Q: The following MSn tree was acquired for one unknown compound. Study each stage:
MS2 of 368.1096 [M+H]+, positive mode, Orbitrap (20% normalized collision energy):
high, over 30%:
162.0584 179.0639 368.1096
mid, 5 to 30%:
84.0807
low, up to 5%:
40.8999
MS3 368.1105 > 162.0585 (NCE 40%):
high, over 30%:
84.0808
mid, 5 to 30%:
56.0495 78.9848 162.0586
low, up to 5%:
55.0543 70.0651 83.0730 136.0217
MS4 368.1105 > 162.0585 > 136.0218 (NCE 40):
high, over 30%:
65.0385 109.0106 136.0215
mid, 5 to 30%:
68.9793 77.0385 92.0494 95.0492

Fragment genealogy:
C16H22N3O3S2+ -(C10H10N2OS)-> C6H12NO2S+
- Formula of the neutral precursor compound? C16H21N3O3S2
- Top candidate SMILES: Cc1cc(C)c2sc(NC(=O)C3CCCCN3S(C)(=O)=O)nc2c1
